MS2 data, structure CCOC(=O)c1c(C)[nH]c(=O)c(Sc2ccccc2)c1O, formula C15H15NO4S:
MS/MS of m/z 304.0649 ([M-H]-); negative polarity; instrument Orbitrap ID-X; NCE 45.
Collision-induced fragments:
     Mass abundance       ion
  304.064        16 C15H14NO4S-
  260.074        75 C14H14NO2S-
  258.022        35 C13H8NO3S-
  232.043        95 C12H10NO2S-
  214.032        57 C12H8NOS-
  188.053        63 C11H10NS-
  187.045        27
  183.035        40 C8H9NO2S-
  180.983        14 C7H3NO3S-
  172.022        15  C10H6NS-
  149.006       100
  136.993        17  C6H3NOS-
  111.014        17   C5H5NS-
  109.011        20    C6H5S-
   82.029        17
   41.998        17      CNO-
